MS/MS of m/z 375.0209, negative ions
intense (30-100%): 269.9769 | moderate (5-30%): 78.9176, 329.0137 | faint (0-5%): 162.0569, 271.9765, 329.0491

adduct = [M+HCOO]-
neutral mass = 330.0215
formula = C12H15BrN2O4
groups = amide; alcohol; piperidine; furan; aryl bromide
smiles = NC(=O)CC1(O)CCCN(C(=O)c2cc(Br)co2)C1
name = 2-[1-(4-bromofuran-2-carbonyl)-3-hydroxypiperidin-3-yl]acetamide
instrument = Bruker timsTOF Pro 2
collision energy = 20 eV
ccs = 172.3
